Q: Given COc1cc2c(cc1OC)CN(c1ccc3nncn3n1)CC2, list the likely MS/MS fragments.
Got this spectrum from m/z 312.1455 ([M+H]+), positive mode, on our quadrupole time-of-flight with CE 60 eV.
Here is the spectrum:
strong (>30%): 121.053 [C5H5N4+] 148.064 [C6H6N5+]
medium (5-30%): 79.030 91.055 [C7H7+] 94.041 103.055 [C8H7+] 107.050 [C7H7O+] 118.066 [C8H8N+] 120.044 130.066 [C9H8N+] 131.050 [C9H7O+] 131.073 [C9H9N+] 133.053 [C6H5N4+] 146.062 [C9H8NO+] 160.076 [C10H10NO+] 174.056 [C10H8NO2+] 176.071 [C10H10NO2+]
weak (<5%): 77.039 [C6H5+] 132.054
